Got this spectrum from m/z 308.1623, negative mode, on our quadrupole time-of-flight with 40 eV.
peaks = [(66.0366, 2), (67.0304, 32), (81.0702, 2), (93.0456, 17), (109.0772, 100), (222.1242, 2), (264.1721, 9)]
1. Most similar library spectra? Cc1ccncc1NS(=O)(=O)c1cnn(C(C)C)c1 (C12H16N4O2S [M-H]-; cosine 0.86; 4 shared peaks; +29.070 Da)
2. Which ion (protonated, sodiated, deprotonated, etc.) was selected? [M-H]-
3. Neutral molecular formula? C15H23N3O4
4. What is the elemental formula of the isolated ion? C15H22N3O4-
5. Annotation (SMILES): CC(C)n1ccc(C(=O)NCC2(CC(=O)O)CCOCC2)n1
